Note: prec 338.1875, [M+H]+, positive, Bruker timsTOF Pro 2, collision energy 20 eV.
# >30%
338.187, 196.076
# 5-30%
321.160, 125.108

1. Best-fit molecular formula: C20H23N3O2
2. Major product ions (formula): 321.160 C20H21N2O2+; 196.076 C13H10NO+; 125.108 C7H13N2+
3. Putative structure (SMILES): Cc1c(C(=O)NC2CCCC(C(N)=O)C2)cccc1-c1ccccn1
4. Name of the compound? N-(3-carbamoylcyclohexyl)-2-methyl-3-(pyridin-2-yl)benzamide
